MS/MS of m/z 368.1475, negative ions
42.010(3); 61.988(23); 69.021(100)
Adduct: [M-H]-
Candidate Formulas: C17H19N7O3 (-0.4 ppm), C16H27Cl2F2N3 (-0.6 ppm), C13H23F3N5O2P (+1.7 ppm), C11H24ClF4N5O2 (-1.9 ppm), C14H28FN3O3S2 (-2.3 ppm); 35 CHNOPSFCl formulas within 5 ppm
Formula: C17H19N7O3
Fragments: 69.021 CHN4-
Groups: amide, lactam, benzene ring
Smiles: CC12CCC(=O)N1c1ccccc1C(=O)N2CC(=O)NCCn1ncnn1
Instrument: Orbitrap ID-X
Collision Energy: NCE 60
